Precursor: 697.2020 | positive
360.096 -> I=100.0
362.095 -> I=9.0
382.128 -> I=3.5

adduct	[2M+Na]+
formula	C16H17F2N3OS
precursor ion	C32H34F4N6NaO2S2+
instrument	Bruker timsTOF Pro 2
collision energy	20 eV
ccs	247.7
